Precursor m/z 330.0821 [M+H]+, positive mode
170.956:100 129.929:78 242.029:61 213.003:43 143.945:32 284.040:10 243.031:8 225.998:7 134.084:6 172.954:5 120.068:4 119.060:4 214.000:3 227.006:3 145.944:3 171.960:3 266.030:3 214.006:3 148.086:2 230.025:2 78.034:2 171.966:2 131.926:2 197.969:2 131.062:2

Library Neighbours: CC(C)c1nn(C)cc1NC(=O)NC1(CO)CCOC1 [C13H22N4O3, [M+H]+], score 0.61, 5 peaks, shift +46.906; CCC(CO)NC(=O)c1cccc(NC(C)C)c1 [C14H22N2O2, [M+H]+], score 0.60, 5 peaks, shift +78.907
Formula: C13H20BrN3O2
Fragments: 284.040 C11H15BrN3O+; 242.029 C9H13BrN3+; 225.998 C8H9BrN3+; 214.000 C7H9BrN3+; 213.003 C8H10BrN2+; 170.956 C5H4BrN2+; 134.084 C8H10N2+
Groups: alcohol, pyrimidine, aryl bromide
Smiles: Cc1nc(C(C)C)nc(NCC2(CO)COC2)c1Br
Instrument: Bruker timsTOF Pro 2
Collision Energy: 60 eV
Ccs: 165.9
